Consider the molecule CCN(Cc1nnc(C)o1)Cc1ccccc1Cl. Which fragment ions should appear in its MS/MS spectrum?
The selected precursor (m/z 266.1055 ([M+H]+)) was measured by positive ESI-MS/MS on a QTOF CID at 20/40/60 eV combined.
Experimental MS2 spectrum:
182.073|59, 125.016|100, 99.000|5, 90.046|4, 89.039|12
CCS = 156.0
